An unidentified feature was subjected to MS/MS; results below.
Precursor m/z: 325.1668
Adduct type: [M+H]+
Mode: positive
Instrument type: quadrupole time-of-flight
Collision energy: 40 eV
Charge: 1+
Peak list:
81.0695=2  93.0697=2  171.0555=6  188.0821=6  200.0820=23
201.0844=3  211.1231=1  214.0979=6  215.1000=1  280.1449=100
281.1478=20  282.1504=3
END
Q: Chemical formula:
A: C18H20N4O2
Q: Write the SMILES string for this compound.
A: NC(=O)C1C2CCCC2CN1c1nccc(Oc2ccccc2)n1
